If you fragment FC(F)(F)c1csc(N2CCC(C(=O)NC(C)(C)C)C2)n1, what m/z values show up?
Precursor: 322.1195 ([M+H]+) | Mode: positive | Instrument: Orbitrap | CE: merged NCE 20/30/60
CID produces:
57.0697 27
136.0214 2
181.0039 2
201.0291 5
204.0090 3
211.0137 3
221.0355 9
229.0242 46
231.0199 39
249.0304 98
266.0569 100
322.1193 86
